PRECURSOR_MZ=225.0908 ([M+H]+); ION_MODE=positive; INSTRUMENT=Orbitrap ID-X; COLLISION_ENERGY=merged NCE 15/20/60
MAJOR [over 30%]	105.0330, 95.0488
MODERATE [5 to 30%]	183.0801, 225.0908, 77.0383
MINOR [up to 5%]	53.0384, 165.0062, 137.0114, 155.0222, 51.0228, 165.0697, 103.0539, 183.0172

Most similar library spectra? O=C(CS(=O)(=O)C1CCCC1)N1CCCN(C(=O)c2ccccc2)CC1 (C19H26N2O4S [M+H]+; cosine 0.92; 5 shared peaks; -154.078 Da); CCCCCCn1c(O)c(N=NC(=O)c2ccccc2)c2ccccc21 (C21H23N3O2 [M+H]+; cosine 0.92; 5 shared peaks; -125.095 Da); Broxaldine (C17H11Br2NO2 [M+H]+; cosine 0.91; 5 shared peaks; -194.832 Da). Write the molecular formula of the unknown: C15H12O2. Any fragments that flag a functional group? 105.0330 = benzoyl; 77.0383 = phenyl. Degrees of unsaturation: 10. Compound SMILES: O=C(C=Cc1ccccc1O)c1ccccc1. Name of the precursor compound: 2-Hydroxychalcone.
